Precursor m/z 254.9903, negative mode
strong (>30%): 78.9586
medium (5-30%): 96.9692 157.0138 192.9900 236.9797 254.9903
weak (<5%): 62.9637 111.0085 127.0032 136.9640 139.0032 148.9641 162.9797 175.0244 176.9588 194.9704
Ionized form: [M-H]-
Top-ranked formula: C6H9O9P
Annotated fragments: 236.9797 C6H6O8P-, 192.9900 C5H6O6P-, 176.9588 C4H2O6P-, 157.0138 C6H5O5-, 139.0032 C6H3O4-, 96.9692 H2O4P-, 78.9586 O3P-, 62.9637 O2P-
Chemical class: Furanones
Enter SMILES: O=C1OC(C(O)CO)C(O)=C1OP(=O)(O)O
Best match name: L-Ascorbic acid 2-phosphate
Instrument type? Orbitrap ID-X
Collision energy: NCE 30
